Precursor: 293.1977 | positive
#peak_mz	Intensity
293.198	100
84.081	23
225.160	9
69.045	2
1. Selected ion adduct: [M+H]+
2. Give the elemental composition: C15H24N4O2
3. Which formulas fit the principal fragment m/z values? 225.160 C12H21N2O2+, 84.081 C5H10N+
4. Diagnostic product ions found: 84.081 = tetrahydropyridinium (piperidine type)
5. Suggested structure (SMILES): C1(O)CCC(NC(=O)N2CCC(n3ccnc3)CC2)CC1
6. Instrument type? Orbitrap ID-X
7. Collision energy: NCE 15%
